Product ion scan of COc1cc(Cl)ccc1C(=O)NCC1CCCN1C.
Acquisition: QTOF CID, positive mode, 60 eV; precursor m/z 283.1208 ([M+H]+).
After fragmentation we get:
- 125.987 = 100 [C6H3ClO+]
- 111.000 = 71 [C6H4Cl+]
- 169.006 = 50 [C8H6ClO2+]
- 77.039 = 19 [C6H5+]
- 98.097 = 19 [C6H12N+]
- 153.982 = 17 [C7H3ClO2+]
- 75.023 = 16 [C6H3+]
- 97.992 = 12 [C5H3Cl+]
- 70.065 = 12 [C4H8N+]
- 84.081 = 10 [C5H10N+]
- 138.995 = 6 [C7H4ClO+]
- 74.015 = 4 [C6H2+]
- 96.082 = 4 [C6H10N+]
